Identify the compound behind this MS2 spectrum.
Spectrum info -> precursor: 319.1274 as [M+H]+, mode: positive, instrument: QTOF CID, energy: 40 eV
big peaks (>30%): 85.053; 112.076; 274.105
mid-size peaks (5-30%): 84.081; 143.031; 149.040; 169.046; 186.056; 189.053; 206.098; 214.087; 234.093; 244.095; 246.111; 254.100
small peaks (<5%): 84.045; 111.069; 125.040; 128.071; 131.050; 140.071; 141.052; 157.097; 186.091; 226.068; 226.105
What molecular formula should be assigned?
C14H17F3N2O3
Anyone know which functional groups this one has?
amide, tertiary amine, benzene ring, morpholine, trifluoromethyl
What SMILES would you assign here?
NC(=O)C1COCCN1CCOc1ccccc1C(F)(F)F
